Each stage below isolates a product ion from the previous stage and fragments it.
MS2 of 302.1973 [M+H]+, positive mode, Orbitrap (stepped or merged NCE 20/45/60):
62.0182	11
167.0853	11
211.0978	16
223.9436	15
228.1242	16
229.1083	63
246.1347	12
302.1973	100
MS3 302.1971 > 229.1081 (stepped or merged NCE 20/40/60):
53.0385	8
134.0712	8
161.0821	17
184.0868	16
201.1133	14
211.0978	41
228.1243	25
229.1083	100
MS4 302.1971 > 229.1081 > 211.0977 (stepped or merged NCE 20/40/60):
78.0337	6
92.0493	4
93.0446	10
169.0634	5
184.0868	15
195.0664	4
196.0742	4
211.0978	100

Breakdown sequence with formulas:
C16H24N5O+ -(C4H11N)-> C12H13N4O+ -(H2O)-> C12H11N4+
FORMULA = C16H23N5O
SMILES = Cn1c(N2CCC(C(=O)NC(C)(C)C)C2)nc2cccnc21
